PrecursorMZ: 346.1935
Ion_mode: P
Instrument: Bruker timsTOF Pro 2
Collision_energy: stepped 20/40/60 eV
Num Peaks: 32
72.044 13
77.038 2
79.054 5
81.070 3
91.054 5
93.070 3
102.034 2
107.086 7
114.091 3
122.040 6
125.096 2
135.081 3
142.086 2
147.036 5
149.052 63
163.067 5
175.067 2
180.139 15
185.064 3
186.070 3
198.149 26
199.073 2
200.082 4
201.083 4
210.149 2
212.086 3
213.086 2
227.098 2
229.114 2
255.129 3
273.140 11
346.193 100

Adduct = [M+H]+
Formula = C19H24FN3O2
Fragments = 273.140 C16H18FN2O+, 198.149 C11H20NO2+, 180.139 C11H18NO+, 149.052 C8H6FN2+, 72.044 C3H6NO+
Name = (2R,5S)-5-[1-(2-cyano-3-fluorophenyl)piperidin-4-yl]-N,N-dimethyloxolane-2-carboxamide
Smiles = CN(C)C(=O)C1CCC(C2CCN(c3cccc(F)c3C#N)CC2)O1
